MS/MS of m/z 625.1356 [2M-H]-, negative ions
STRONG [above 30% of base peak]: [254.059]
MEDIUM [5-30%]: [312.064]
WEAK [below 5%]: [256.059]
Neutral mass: 313.0717
Which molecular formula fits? C14H16ClNO5
Predicted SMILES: O=C(O)COc1ccc(NC(=O)C2CCOCC2)cc1Cl
Identity: 2-[2-chloro-4-(oxane-4-amido)phenoxy]acetic acid
MS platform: Bruker timsTOF Pro 2
Collision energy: 40 eV
CCS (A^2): 237.4
